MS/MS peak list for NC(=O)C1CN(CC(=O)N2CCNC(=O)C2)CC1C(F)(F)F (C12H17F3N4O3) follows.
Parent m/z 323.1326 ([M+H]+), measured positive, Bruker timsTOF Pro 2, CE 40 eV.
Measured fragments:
strong (>30%): 195.0746 166.0479
medium (5-30%): 178.0483 138.0529
weak (<5%): 150.0527
CCS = 171.5
